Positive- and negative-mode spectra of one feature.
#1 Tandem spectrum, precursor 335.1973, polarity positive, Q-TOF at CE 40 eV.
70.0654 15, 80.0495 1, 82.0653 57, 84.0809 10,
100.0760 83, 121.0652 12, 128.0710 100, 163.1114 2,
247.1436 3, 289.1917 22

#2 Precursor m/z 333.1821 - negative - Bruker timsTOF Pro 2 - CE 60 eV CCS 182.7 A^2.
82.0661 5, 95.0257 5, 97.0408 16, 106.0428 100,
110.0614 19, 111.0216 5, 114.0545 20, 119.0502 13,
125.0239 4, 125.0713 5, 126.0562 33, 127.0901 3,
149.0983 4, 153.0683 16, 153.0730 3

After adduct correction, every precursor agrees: 334.1900 from 335.1973 as [M+H]+; 334.1894 from 333.1821 as [M-H]-.
Best-fit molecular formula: C18H26N2O4. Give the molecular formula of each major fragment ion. from the [M-H]- precursor, 153.0683 C7H9N2O2-, 126.0562 C6H8NO2-, 114.0545 C5H8NO2-, 110.0614 C6H8NO-, 106.0428 C7H6O-. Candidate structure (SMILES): CC(C)Oc1ccc(CCNC(=O)CN2CCCC2C(=O)O)cc1.
